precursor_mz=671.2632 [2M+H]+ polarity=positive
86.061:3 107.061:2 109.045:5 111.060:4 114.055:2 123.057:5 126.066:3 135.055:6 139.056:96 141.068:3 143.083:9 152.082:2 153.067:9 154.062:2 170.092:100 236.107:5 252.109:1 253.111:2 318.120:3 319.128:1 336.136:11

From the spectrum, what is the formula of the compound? C16H18FN3O4. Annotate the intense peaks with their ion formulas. 170.092 C7H12N3O2+; 143.083 C6H11N2O2+; 139.056 C8H8FO+. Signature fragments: 109.045 = fluorobenzyl. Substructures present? amide; methoxy; benzene ring; pyrazole; aryl fluoride. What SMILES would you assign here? COc1ccc(F)cc1CC(=O)NC1COCC1Oc1cn[nH]c1. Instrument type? Bruker timsTOF Pro 2. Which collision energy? 60 eV. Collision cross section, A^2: 235.2.
